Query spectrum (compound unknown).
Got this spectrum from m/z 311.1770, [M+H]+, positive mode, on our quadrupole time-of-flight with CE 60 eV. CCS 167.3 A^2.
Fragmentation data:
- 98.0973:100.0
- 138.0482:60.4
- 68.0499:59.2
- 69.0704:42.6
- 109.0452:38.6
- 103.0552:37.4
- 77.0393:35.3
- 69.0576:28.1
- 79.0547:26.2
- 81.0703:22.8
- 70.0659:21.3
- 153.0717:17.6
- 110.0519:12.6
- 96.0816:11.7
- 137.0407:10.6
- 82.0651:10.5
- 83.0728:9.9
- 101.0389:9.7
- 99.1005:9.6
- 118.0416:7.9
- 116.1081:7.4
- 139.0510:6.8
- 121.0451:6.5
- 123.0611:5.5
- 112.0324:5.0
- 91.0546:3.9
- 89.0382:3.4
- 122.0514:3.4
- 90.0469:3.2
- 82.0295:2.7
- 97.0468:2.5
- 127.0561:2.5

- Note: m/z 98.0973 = C6H12N+
- Which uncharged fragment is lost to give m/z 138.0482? C8H17N2O2
- Indicative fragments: 109.0452 = fluorobenzyl; 70.0659 = pyrrolinium (proline/pyrrolidine immonium)
- What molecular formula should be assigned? C16H23FN2O3
- Structure, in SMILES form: COc1cc(CCNC(=O)N2CCC(C(C)O)C2)ccc1F
